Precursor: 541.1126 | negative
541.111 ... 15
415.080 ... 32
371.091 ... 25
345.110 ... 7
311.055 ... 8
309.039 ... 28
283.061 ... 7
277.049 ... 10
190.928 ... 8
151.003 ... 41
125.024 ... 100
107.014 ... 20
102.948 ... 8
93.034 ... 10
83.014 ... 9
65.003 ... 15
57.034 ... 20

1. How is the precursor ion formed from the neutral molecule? [M-H]-
2. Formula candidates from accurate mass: C16H25F3N2O15 (-1.5 ppm), C19H23F4N4O8P (+1.7 ppm), C30H22O10 (-2.6 ppm), C24H20F2N6O5S (+2.7 ppm), C29H26ClF2O4P (-4.9 ppm); 359 CHNOPSFCl formulas within 5 ppm
3. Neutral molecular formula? C30H22O10
4. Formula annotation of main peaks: 415.080 C24H15O7-, 151.003 C7H3O4-, 125.024 C6H5O3-
5. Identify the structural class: Biflavonoids and polyflavonoids
6. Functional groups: ketone, phenol, benzene ring
7. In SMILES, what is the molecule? O=C1c2c(O)cc(O)cc2OC(c2ccc(O)cc2)C1C1C(=O)c2c(O)cc(O)cc2OC1c1ccc(O)cc1
8. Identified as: Chamaejasmine
9. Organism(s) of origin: Stellera chamaejasme, Wikstroemia sikokiana, Diphysa robinioides and others
10. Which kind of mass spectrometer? Orbitrap ID-X
11. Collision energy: stepped or merged NCE 20/30/60
